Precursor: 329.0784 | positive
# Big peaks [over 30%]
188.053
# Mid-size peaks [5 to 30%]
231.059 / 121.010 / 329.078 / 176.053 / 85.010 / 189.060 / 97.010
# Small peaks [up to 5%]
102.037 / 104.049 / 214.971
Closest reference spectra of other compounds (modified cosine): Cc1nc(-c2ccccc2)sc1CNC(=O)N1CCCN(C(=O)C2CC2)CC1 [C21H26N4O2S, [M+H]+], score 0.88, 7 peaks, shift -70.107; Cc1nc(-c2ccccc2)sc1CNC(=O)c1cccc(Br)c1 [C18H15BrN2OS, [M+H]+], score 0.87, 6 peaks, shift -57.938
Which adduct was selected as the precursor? [M+H]+
Exact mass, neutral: 328.0704
Determine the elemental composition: C17H16N2OS2
What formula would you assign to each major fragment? 231.059 C12H11N2OS+; 188.053 C11H10NS+; 176.053 C10H10NS+
Total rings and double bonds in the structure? 11
Functional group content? amide, benzene ring, thiophene, thiazole
Which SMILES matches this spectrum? Cc1nc(-c2ccccc2)sc1CNC(=O)Cc1cccs1
Instrument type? Orbitrap ID-X
Which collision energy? NCE 45%
